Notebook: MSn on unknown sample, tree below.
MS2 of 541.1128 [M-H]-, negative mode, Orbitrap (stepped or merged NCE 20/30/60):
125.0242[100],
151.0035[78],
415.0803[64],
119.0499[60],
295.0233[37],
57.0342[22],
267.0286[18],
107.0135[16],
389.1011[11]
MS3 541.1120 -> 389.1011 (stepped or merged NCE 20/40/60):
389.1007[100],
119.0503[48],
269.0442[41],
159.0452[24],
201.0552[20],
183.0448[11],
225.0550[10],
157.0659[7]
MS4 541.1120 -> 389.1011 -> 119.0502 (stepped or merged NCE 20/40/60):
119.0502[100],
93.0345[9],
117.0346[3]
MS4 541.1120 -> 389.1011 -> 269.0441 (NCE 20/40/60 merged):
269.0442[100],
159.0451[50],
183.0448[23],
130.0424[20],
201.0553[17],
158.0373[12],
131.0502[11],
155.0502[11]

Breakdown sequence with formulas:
C30H21O10- -(C7H4O4)-> C23H17O6- -(C15H10O5)-> C8H7O-
C30H21O10- -(C7H4O4)-> C23H17O6- -(C8H8O)-> C15H9O5-
1. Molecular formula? C30H22O10
2. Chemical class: Phenylpropanoids and polyketides > Flavonoids > Biflavonoids and polyflavonoids
3. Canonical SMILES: O=C1CC(c2ccc(O)cc2)Oc2c1c(O)cc(O)c2C1C(=O)c2c(O)cc(O)cc2OC1c1ccc(O)cc1
